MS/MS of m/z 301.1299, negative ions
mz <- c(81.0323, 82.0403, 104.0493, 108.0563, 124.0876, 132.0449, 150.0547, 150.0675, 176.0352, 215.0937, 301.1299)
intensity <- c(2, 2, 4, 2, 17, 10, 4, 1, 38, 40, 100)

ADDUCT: [M-H]-
FORMULA: C15H18N4O3
PRECURSOR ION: C15H17N4O3-
FRAGMENTS: 215.0937 C11H11N4O-; 176.0352 C9H6NO3-; 150.0547 C8H8NO2-; 132.0449 C8H6NO-; 124.0876 C6H10N3-; 104.0493 C7H6N-
GROUPS: carboxylic acid; urea; benzene ring; pyrazole
SMILES: CC(C)n1cc(NC(=O)NCc2cccc(C(=O)O)c2)cn1
NAME: 3-[({[1-(propan-2-yl)-1H-pyrazol-4-yl]carbamoyl}amino)methyl]benzoic acid
INSTRUMENT: Bruker timsTOF Pro 2
COLLISION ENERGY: 20 eV
CCS: 186.9
